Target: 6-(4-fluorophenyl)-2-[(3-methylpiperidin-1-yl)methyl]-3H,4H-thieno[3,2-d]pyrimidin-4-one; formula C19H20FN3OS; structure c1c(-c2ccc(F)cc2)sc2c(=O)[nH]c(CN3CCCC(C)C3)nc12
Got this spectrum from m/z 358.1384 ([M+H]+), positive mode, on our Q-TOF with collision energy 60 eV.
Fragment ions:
# | mass/charge | relative abundance | label
--- | --- | --- | ---
1 | 82.066 | 0.023 | C5H8N+
2 | 83.074 | 0.035 | C5H9N+
3 | 84.082 | 0.037 | C5H10N+
4 | 110.097 | 0.031 | C7H12N+
5 | 112.113 | 1.000 | C7H14N+
6 | 158.040 | 0.071 | 
7 | 204.028 | 0.037 | 
8 | 220.024 | 0.025 | 
9 | 229.023 | 0.077 | C12H6FN2S+
10 | 230.008 | 0.044 | C12H5FNOS+
11 | 232.024 | 0.056 | 
12 | 247.034 | 0.090 | C12H8FN2OS+
Ion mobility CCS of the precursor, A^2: 188.7
